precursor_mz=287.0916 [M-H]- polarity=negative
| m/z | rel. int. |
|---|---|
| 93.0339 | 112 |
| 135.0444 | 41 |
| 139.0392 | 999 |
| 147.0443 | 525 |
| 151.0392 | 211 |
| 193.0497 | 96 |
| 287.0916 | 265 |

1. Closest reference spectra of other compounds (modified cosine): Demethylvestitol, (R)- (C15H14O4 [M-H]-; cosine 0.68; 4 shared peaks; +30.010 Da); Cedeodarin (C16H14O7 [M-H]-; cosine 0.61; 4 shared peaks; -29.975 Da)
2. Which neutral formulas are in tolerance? C9H13FN6O4 (+2.2 ppm), C16H16O5 (-3.1 ppm), C8H18ClFN4O4 (-4.1 ppm); 18 CHNOPSFCl formulas within 5 ppm
3. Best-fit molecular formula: C16H16O5
4. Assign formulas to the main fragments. 193.0497 C10H9O4-, 151.0392 C8H7O3-, 147.0443 C9H7O2-, 139.0392 C7H7O3-, 93.0339 C6H5O-
5. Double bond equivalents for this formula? 9
6. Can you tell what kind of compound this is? Phenylpropanoids and polyketides / Linear 1,3-diarylpropanoids
7. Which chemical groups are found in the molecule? ketone; phenol; methoxy; benzene ring
8. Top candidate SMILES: COc1cc(O)cc(O)c1CCC(=O)c1ccc(O)cc1
9. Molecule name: Loureirin D
10. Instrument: Orbitrap ID-X
11. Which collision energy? NCE 20%
